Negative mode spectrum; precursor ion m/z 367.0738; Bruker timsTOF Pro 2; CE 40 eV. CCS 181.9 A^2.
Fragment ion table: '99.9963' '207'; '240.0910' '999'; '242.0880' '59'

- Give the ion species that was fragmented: [M-H]-
- Possible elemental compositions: C16H18Cl2N4O2 (+1.1 ppm), C18H18ClFO5 (-4.4 ppm), C14H11F3N6O3 (-9.2 ppm); 159 CHNOPSFCl formulas within 10 ppm
- Provide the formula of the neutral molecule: C16H18Cl2N4O2
- Give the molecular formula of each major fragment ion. 240.0910 C11H15ClN3O-; 99.9963 C4H3ClN-
- Annotated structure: O=C(NCCC1CCCN1C(=O)c1cc(Cl)c[nH]1)c1cc(Cl)c[nH]1
